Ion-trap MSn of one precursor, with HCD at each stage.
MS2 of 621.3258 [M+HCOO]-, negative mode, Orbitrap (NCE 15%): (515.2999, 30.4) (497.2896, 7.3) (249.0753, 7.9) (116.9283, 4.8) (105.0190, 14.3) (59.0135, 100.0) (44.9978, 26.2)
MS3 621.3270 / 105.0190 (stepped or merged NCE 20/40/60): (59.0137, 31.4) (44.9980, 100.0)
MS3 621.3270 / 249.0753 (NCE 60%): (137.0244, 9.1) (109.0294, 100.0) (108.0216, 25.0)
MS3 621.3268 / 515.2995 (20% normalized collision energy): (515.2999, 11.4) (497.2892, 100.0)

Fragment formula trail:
C33H49O11-, minus C20H36O6 gives C13H13O5-
C33H49O11-, minus C3H6O4 gives C30H43O7-
Formula: C32H48O9
Class: Lipids and lipid-like molecules > Steroids and steroid derivatives > Steroid lactones
Np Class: Terpenoids; Steroids; Cardenolides
Smiles: O=C1C=C(C2C(OC(C)=O)CC3(O)C4CCC5CC(OC6CC(OC)C(O)C(C)O6)CCC5(C)C4CCC23C)CO1
Main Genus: Nerium
